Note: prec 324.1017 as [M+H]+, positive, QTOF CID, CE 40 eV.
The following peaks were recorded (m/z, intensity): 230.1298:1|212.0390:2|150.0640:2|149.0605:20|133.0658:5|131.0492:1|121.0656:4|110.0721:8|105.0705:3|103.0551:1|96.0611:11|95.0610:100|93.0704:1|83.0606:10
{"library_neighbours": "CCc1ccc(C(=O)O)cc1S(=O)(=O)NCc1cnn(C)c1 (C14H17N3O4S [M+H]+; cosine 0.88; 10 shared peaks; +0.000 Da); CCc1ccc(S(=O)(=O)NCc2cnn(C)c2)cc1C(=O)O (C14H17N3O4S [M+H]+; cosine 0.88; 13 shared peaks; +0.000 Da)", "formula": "C14H17N3O4S", "fragments": "149.0605 C9H9O2+, 95.0610 C5H7N2+, 83.0606 C4H7N2+", "rdbe": "8", "smiles": "c1c(C(=O)O)cc(C)c(C)c1S(=O)(=O)NCc1cnn(C)c1"}
